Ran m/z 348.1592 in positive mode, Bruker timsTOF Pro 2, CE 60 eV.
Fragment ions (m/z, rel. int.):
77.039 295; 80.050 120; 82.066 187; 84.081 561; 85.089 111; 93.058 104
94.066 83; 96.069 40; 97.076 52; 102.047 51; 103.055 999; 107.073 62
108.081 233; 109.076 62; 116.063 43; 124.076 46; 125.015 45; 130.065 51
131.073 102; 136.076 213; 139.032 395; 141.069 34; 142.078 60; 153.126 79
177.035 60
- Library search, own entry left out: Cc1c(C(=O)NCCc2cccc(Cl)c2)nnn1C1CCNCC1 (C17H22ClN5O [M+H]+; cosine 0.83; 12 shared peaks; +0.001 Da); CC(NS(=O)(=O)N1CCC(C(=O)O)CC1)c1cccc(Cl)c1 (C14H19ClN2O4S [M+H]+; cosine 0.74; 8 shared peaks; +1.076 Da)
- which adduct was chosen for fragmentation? [M+H]+
- So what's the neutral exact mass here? 347.1513
- Formula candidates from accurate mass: C17H22ClN5O (+1.8 ppm), C15H26NO6P (+6.2 ppm), C14H22FN3O6 (+7.7 ppm), C17H27ClFNOS (+9.6 ppm); 59 CHNOPSFCl formulas within 10 ppm
- Elemental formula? C17H22ClN5O
- Fragmentation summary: 139.032 C8H8Cl+, 131.073 C9H9N+, 130.065 C9H8N+, 103.055 C8H7+, 85.089 C5H11N+, 84.081 C5H10N+, 82.066 C5H8N+, 77.039 C6H5+
- Hallmark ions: 125.015 = chlorobenzyl, 84.081 = tetrahydropyridinium (piperidine type), 77.039 = phenyl
- What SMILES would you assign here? Cc1c(C(=O)NC(C)c2cccc(Cl)c2)nnn1C1CCNCC1
- Compound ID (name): N-[1-(3-chlorophenyl)ethyl]-5-methyl-1-(piperidin-4-yl)-1H-1,2,3-triazole-4-carboxamide
